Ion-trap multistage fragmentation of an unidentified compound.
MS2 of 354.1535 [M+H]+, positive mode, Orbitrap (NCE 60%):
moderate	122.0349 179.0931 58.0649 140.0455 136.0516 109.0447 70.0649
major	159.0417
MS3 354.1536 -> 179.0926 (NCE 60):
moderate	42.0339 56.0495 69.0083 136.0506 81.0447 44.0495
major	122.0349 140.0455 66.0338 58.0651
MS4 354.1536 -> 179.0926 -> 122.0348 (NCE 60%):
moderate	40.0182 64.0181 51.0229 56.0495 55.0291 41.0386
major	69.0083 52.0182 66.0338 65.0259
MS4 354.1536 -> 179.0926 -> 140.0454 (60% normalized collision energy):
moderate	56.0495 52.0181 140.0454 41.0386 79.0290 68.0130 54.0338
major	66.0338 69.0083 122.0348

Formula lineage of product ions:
C16H19F3N5O+ -(C8H8F3N)-> C8H11N4O+ -(C3H7N)-> C5H4N3O+
1. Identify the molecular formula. C16H18F3N5O
2. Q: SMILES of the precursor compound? CN1CCn2nc(NC(=O)NCc3ccccc3C(F)(F)F)cc2C1
